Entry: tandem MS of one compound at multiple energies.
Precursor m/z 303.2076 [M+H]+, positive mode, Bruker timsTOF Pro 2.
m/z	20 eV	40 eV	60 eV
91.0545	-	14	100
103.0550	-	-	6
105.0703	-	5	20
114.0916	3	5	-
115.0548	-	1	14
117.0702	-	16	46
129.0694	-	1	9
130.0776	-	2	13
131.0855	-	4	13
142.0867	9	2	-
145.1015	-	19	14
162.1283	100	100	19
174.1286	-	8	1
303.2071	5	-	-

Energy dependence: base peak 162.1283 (C11H16N+) at low CE -> 91.0545 (C7H7+) at high CE.
1. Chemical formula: C18H26N2O2
2. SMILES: CC(C)(C)C(=O)NCC(=O)N1CCC(Cc2ccccc2)C1
